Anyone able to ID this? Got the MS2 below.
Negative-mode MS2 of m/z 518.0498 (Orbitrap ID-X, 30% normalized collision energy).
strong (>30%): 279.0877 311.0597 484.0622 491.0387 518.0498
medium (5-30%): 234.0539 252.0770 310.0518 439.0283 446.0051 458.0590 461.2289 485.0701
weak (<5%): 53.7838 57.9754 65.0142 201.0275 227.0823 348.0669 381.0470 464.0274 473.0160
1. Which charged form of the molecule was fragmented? [M-H]-
2. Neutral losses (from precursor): CHN (hydrogen cyanide) to 491.0387
3. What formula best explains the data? C25H18ClN5O2S2
4. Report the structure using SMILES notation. N#Cc1c(N)nc(SCc2csc(-c3ccc(Cl)cc3)n2)c(C#N)c1-c1ccc(OCCO)cc1
5. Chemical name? Capadenoson
